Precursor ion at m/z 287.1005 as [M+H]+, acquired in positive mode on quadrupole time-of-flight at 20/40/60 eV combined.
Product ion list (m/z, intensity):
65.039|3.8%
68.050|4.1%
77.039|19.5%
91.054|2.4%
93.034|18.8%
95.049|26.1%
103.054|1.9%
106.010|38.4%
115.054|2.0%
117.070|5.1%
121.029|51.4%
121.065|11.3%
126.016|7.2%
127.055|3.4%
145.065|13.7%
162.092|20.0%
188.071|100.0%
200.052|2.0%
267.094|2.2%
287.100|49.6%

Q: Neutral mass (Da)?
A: 286.0929
Q: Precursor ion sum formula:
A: C13H14F3N2O2+
Q: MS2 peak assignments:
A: 188.071 C11H10NO2+; 121.029 C7H5O2+; 106.010 C3H2F2NO+
Q: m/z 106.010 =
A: C3H2F2NO+
Q: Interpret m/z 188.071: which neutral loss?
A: C2H4F3N
Q: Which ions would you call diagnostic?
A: 77.039 = phenyl
Q: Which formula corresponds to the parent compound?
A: C13H13F3N2O2
Q: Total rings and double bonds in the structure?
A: 7
Q: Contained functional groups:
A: amide, nitrile, benzene ring, trifluoromethyl
Q: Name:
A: 4-(3-cyanopropoxy)-N-(2,2,2-trifluoroethyl)benzamide
Q: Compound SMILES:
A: FC(F)(F)CNC(=O)c1ccc(OCCCC#N)cc1
